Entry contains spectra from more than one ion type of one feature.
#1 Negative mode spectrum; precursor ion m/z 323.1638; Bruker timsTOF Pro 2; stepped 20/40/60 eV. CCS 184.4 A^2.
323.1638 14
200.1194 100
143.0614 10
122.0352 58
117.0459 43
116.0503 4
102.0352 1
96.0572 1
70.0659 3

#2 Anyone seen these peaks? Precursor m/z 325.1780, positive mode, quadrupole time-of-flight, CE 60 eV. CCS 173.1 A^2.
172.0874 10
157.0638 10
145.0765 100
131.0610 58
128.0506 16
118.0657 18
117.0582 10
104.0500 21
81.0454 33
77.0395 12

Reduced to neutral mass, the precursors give 324.1711 from 323.1638 as [M-H]-, 324.1707 from 325.1780 as [M+H]+.
1. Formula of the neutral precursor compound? C17H20N6O
2. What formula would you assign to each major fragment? from the [M-H]- precursor, 200.1194 C12H14N3-, 143.0614 C9H7N2-, 122.0352 C5H4N3O-, 117.0459 C7H5N2-, 116.0503 C8H6N-
3. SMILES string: N#Cc1ccccc1N1CCCN(C(=O)NCc2cc[nH]n2)CC1
